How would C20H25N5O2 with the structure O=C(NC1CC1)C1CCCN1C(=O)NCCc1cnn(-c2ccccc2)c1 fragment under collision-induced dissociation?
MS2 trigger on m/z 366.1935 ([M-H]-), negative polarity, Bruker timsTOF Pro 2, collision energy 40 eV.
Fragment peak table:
125.072,5 151.087,5 153.103,100
CCS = 189.3
